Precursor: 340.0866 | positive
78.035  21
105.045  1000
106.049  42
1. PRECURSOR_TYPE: [M+H]+
2. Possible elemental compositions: C16H13N5O2S (+1.0 ppm), C18H14ClN3O2 (+5.5 ppm), C15H18Cl2F3N (+7.3 ppm), C12H16ClF6NO (-9.3 ppm), C20H15ClFNO (-9.7 ppm); 91 CHNOPSFCl formulas within 10 ppm
3. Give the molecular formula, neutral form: C16H13N5O2S
4. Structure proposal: n12nc(COc3ccc(OC)cc3)sc1nnc2-c1ccncc1
5. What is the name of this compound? 4-{6-[(4-methoxyphenoxy)methyl]-[1,2,4]triazolo[3,4-b][1,3,4]thiadiazol-3-yl}pyridine
6. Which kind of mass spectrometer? Bruker timsTOF Pro 2
7. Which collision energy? 60 eV
8. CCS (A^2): 186.4
